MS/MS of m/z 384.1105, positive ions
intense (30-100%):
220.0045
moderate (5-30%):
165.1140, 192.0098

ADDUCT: [M+H]+
CANDIDATE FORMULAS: C20H18ClN3O3 (-1.2 ppm), C16H16F3N5OS (+1.2 ppm), C12H24F3NO5S2 (-4.1 ppm), C10H19ClFN9O2S (-5.9 ppm); 136 CHNOPSFCl formulas within 10 ppm
FORMULA: C16H16F3N5OS
SMILES: C1CN(c2ncccn2)CCN1C(=O)CSc1ccc(C(F)(F)F)cn1
INSTRUMENT: Bruker timsTOF Pro 2
COLLISION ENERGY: 20 eV
CCS: 188.3
